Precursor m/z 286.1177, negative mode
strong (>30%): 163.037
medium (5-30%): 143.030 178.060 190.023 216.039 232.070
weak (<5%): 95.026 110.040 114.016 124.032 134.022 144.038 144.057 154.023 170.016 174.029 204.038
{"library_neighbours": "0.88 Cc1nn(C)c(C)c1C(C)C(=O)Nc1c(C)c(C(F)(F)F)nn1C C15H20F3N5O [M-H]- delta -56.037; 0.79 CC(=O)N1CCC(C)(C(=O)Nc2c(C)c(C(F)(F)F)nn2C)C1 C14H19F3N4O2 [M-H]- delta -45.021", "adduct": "[M-H]-", "neutral_mass": "287.1245", "formula": "C13H16F3N3O", "precursor_ion": "C13H15F3N3O-", "fragments": "232.070 C12H8F2N3-; 216.039 C8H5F3N3O-; 190.023 C6H3F3N3O-; 178.060 C6H7F3N3-", "smiles": "Cc1c(C(F)(F)F)nn(C)c1NC(=O)C1CC=CCC1", "instrument": "Bruker timsTOF Pro 2", "collision_energy": "60 eV", "ccs": "162.8"}
